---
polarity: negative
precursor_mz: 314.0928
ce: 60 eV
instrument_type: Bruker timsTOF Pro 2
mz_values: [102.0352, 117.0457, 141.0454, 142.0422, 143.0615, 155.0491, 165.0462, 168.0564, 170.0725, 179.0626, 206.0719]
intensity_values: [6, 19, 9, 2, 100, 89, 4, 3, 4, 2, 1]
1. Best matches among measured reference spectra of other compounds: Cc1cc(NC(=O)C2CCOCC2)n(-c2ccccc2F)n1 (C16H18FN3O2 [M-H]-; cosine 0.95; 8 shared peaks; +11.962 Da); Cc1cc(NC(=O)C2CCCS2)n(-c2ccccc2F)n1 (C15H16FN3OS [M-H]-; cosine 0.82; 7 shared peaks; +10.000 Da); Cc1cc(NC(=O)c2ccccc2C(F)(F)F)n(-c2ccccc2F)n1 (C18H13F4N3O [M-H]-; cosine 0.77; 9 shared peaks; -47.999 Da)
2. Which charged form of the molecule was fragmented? [M-H]-
3. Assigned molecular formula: C14H13F4N3O
4. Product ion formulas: 170.0725 C10H8N3-; 168.0564 C10H6N3-; 143.0615 C9H7N2-; 141.0454 C9H5N2-
5. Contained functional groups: amide; benzene ring; pyrazole; trifluoromethyl; aryl fluoride
6. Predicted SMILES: Cc1cc(NC(=O)CCC(F)(F)F)n(-c2ccccc2F)n1
